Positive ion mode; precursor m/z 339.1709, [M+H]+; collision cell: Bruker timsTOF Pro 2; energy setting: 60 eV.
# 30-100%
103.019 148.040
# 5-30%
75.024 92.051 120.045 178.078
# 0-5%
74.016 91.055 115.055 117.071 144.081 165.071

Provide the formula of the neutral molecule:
C20H22N2O3
Candidate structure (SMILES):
c1cc(C(N)=O)ccc1C(=O)N1CC(c2ccccc2C)OCC1C
Identified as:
4-[5-methyl-2-(2-methylphenyl)morpholine-4-carbonyl]benzamide
